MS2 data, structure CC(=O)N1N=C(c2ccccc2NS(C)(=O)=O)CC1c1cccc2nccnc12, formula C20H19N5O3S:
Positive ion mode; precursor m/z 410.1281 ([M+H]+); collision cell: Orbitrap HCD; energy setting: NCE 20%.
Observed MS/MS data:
331.142 100
410.130 59
289.132 55
368.117 47
288.124 26
241.108 22
127.012 11
282.135 5
